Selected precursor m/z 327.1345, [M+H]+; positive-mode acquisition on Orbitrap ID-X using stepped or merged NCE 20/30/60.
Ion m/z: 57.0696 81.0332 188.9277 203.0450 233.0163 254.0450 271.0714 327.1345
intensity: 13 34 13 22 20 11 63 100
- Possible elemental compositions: C10H20ClFN6O3 (+0.9 ppm), C18H18N2O4 (+1.7 ppm), C11H15F5N6 (-1.9 ppm), C10H19F5N2O4 (+2.2 ppm), C16H23O5P (-3.3 ppm); 24 CHNOPSFCl formulas within 5 ppm
- Which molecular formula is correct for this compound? C18H18N2O4
- Structural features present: amide; imide; benzene ring; furan
- SMILES: CC(C)CNC(=O)c1ccc2c(c1)C(=O)N(Cc1ccco1)C2=O
- Name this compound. 2-(2-furylmethyl)-N-isobutyl-1,3-dioxo-5-isoindolinecarboxamide
